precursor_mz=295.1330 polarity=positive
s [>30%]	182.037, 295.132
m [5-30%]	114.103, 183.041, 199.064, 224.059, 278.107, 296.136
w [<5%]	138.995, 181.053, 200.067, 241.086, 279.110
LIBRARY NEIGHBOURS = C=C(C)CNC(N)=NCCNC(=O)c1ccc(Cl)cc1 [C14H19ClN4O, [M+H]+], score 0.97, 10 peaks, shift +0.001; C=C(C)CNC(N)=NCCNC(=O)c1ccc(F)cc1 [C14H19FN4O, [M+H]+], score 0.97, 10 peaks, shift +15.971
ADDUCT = [M+H]+
NEUTRAL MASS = 294.1247
CANDIDATE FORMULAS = C9H16F2N6O3 (+1.8 ppm), C13H24Cl2N2O (-2.9 ppm), C14H19ClN4O (+3.3 ppm), C13H23ClO5 (+7.9 ppm), C11H23ClN4OS (-8.1 ppm); 32 CHNOPSFCl formulas within 10 ppm
FORMULA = C14H19ClN4O
NEUTRAL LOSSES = H3N (ammonia) to 278.107
SMILES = NC(=NCCNC(=O)c1ccc(Cl)cc1)NCC1CC1
NAME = N-[2-({amino[(cyclopropylmethyl)amino]methylidene}amino)ethyl]-4-chlorobenzamide
INSTRUMENT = Bruker timsTOF Pro 2
COLLISION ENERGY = 20 eV
